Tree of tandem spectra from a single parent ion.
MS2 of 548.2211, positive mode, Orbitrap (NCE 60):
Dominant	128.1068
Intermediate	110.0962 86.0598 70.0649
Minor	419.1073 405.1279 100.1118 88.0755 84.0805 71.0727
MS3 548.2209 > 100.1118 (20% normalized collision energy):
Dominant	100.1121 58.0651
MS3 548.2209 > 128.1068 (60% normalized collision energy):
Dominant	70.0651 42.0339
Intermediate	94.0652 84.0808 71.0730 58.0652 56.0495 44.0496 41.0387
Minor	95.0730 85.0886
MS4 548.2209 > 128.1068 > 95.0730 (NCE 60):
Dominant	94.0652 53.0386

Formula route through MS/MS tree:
C30H34N3O5S+ -(C24H20N2O5S)-> C6H14N+
C30H34N3O5S+ -(C23H20N2O4S)-> C7H14NO+ -(CH5O)-> C6H9N+
{"adduct": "[M+H]+", "formula": "C30H33N3O5S", "smiles": "CC1CN(CC(=O)Nc2ccc3c(c2)Cc2cccc(-c4cc(=O)cc(N5CCOCC5)o4)c2S3)CC(C)O1"}
